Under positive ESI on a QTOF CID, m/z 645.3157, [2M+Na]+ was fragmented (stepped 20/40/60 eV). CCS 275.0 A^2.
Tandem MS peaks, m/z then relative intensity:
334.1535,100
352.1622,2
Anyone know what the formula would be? C18H21N3O2. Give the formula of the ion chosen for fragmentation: C36H42N6NaO4+. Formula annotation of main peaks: 334.1535 C18H21N3NaO2+.
